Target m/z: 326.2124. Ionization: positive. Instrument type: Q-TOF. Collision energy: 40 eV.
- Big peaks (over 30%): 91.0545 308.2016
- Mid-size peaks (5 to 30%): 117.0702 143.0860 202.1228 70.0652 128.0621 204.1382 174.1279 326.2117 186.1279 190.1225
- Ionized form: [M+H]+
- Formula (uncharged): C21H27NO2
- Formula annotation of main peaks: 308.2016 C21H26NO+; 202.1228 C13H16NO+; 143.0860 C11H11+; 117.0702 C9H9+; 91.0545 C7H7+
- What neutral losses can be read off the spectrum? H2O (water) to 308.2016
- What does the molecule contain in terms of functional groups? alcohol; tertiary amine; benzene ring; piperidine
- Enter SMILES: OCc1ccccc1C1CCN(CC(O)Cc2ccccc2)CC1
